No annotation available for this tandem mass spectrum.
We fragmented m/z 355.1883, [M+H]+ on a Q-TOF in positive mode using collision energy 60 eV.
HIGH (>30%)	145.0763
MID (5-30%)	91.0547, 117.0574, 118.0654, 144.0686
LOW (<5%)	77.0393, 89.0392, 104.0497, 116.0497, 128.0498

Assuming [M+H]+, what neutral mass results? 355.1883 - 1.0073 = 354.1810 Da.
Formula: C18H22N6O2, +1.7 ppm, RDBE 11 (one of 52 candidates at 10 ppm).
Peak-by-peak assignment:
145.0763 C9H9N2+, loss of C9H14N4O2
144.0686 C9H8N2+, loss of C9H15N4O2
128.0498 C9H6N+, loss of C9H17N5O2
91.0547 C7H7+, loss of C11H16N6O2; benzyl/tropylium
Assign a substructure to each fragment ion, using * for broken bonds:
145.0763 *Cc1ccc2c(c1)ncn2C
144.0686 *Cc1ccc2c(c1)ncn2C
Identification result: N-[3-(3-methyl-1,2,4-oxadiazol-5-yl)-1-[(1-methyl-1H-1,3-benzodiazol-5-yl)methyl]pyrrolidin-3-yl]acetamide (C18H22N6O2) with SMILES CC(=O)NC1(c2nc(C)no2)CCN(Cc2ccc3c(c2)ncn3C)C1.
